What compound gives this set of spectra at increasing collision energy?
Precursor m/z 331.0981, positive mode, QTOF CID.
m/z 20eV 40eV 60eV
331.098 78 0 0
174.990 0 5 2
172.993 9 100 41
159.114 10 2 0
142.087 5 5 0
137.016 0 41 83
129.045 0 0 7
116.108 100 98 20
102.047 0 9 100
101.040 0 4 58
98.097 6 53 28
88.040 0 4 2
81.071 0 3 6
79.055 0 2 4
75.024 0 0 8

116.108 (C6H14NO+) is most intense at low collision energy but is overtaken by 102.047 (C8H6+) at high collision energy.
{"adduct": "[M+H]+", "fragments": "172.993 C8H7Cl2+; 137.016 C8H6Cl+; 116.108 C6H14NO+; 102.047 C8H6+; 101.040 C8H5+; 98.097 C6H12N+", "formula": "C15H20Cl2N2O2", "smiles": "CC(NC(=O)N1CCCC(CO)C1)c1ccc(Cl)cc1Cl"}
